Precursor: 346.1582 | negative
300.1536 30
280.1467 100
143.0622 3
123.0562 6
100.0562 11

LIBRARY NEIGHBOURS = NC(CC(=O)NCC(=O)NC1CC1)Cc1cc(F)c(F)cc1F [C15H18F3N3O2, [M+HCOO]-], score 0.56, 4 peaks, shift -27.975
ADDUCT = [M+HCOO]-
FORMULA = C14H21F2N3O2
PRECURSOR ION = C15H22F2N3O4-
FRAGMENTS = 300.1536 C14H20F2N3O2-; 280.1467 C14H19FN3O2-; 143.0622 C6H8FN2O-; 123.0562 C6H7N2O-; 100.0562 C5H7FN-
GROUPS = urea, pyrrolidine
SMILES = C1CC(C(F)F)N(C(=O)NCc2c(CC)noc2CC)C1
INSTRUMENT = Bruker timsTOF Pro 2
COLLISION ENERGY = 20/40/60 eV combined
CCS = 179.8
